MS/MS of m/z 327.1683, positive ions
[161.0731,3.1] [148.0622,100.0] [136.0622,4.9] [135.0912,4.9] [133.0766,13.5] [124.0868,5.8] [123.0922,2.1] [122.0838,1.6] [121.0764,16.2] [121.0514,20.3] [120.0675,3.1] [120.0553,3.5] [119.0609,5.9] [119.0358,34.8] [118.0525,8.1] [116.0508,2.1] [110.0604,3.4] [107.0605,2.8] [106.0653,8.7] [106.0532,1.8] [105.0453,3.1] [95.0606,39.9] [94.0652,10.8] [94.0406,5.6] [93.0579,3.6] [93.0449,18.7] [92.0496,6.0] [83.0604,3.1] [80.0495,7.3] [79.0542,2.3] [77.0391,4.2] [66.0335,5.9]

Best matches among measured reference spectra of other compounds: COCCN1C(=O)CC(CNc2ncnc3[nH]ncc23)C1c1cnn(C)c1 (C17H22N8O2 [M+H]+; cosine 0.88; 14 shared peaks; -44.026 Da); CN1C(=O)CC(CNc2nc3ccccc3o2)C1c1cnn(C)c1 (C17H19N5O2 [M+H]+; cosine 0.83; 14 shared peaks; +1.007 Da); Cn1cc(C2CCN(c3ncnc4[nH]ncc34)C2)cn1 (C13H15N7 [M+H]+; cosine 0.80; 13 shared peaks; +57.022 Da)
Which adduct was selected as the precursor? [M+H]+
Enter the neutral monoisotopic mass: 326.1604
Possible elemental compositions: C15H18N8O (+2.0 ppm), C14H28ClFN2OS (+4.7 ppm), C20H20F2N2 (+4.8 ppm), C16H29Cl2FO (+9.4 ppm); 39 CHNOPSFCl formulas within 10 ppm
Molecular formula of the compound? C15H18N8O
Molecular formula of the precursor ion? C15H19N8O+
What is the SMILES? CN1C(=O)CC(CNc2ncnc3[nH]ncc23)C1c1cnn(C)c1
Instrument: Bruker timsTOF Pro 2
Which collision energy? 60 eV
Collision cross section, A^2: 180.2
